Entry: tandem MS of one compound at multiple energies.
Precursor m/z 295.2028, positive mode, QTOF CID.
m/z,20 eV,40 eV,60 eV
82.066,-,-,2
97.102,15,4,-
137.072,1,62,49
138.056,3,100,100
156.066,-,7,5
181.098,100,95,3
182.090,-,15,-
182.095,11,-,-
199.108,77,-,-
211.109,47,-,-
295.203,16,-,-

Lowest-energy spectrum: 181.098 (C9H13N2O2+) on top. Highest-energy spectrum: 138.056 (C7H8NO2+) on top.
- What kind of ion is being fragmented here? [M+H]+
- Which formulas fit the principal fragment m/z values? 211.109 C10H15N2O3+, 199.108 C9H15N2O3+, 181.098 C9H13N2O2+, 138.056 C7H8NO2+, 137.072 C7H9N2O+, 97.102 C7H13+
- Which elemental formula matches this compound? C16H26N2O3
- Structure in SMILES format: CC(C)c1cc(C(=O)N2CCOC(C(C)(C)C)CC2)no1
- Which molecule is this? 7-tert-butyl-4-[5-(propan-2-yl)-1,2-oxazole-3-carbonyl]-1,4-oxazepane
